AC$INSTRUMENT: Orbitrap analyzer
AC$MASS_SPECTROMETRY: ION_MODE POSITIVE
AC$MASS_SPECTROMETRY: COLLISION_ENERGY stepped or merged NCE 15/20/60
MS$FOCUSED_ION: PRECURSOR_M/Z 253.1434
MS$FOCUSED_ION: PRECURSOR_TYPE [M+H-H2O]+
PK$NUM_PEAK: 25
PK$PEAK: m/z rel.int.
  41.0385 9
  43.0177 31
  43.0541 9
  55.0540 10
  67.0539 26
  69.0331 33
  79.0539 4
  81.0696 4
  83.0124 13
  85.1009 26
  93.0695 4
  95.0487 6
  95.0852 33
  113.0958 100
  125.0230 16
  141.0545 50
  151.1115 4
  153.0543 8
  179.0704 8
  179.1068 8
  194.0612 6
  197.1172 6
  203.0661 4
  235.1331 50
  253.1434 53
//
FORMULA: C14H22O5
SMILES: Cc1c(O)cc(CC(O)C(C)C(O)C(C)C)oc1=O
